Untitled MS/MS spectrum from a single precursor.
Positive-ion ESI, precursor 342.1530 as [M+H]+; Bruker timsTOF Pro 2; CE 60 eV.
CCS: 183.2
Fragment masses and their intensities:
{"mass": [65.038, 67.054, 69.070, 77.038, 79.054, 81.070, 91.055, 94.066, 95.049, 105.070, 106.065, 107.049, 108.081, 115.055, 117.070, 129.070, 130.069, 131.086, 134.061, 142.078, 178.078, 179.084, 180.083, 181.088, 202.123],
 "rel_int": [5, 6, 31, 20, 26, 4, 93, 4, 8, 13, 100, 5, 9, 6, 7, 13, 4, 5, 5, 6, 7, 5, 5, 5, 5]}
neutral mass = 341.1449
precursor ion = C20H24NO2S+
fragments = 106.065 C7H8N+, 91.055 C7H7+, 79.054 C6H7+, 77.038 C6H5+, 69.070 C5H9+
diagnostic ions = 91.055 = benzyl/tropylium; 77.038 = phenyl
formula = C20H23NO2S
rdbe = 10
groups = amide, benzene ring
smiles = C1(C(=O)Nc2cccc(CS(=O)Cc3ccccc3)c2)CCCC1
name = N-[3-(phenylmethanesulfinylmethyl)phenyl]cyclopentanecarboxamide
